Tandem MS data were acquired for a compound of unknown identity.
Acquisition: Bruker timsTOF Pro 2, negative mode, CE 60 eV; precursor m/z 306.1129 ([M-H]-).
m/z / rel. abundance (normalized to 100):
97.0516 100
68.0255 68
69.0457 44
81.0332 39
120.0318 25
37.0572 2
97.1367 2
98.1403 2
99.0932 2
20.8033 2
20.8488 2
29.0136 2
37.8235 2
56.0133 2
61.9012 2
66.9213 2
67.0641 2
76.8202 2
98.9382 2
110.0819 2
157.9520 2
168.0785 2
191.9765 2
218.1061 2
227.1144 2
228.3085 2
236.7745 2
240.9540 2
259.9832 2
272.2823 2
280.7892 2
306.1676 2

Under [M-H]-, neutral M equals 306.1129 + 1.0073 = 307.1202 Da.
formula_candidates=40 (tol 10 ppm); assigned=C14H18ClN5O; error=+0.6 ppm; rdbe=8
Product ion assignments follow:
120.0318 C4H2N5-, loss of C10H15ClO
97.0516 C3H5N4-, loss of C11H12ClNO
69.0457 C3H5N2-, loss of C11H12ClN3O
68.0255 C2H2N3-, loss of C12H15ClN2O
Interpreted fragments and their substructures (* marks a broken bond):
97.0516 *NCc1ncnn1*
68.0255 *c1ncnn1*
Confirmed: CCn1ncnc1CNC(=O)NC(C)c1ccc(Cl)cc1 (C14H18ClN5O).
